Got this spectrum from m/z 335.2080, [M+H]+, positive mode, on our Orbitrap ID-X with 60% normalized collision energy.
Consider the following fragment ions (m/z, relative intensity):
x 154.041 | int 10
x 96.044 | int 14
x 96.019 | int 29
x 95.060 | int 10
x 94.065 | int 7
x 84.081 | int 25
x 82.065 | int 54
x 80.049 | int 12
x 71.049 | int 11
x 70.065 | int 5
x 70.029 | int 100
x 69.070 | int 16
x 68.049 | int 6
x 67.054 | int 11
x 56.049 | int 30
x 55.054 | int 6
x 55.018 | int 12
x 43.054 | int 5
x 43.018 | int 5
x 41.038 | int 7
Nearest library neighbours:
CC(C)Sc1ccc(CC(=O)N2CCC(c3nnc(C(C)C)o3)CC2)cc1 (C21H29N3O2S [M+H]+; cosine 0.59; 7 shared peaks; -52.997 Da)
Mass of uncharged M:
334.2005
Top-ranked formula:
C17H26N4O3
Precursor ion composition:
C17H27N4O3+
What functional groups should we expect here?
amide; alcohol; piperidine
Any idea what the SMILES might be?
O=C(c1cn(C2CCC2O)nn1)N1CCC(OC2CCCC2)CC1
